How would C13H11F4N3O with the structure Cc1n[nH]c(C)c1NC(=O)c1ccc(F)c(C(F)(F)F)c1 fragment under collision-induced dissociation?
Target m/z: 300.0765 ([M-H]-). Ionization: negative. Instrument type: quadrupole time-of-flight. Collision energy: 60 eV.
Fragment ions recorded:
[92.996, 999]
[143.011, 661] (C7H2F3-)
[116.996, 461]
[123.005, 381] (C7HF2-)
[163.018, 241] (C7H3F4-)
[73.009, 217]
[136.051, 40] (C6H6N3O-)
[102.999, 34]
[148.022, 28]
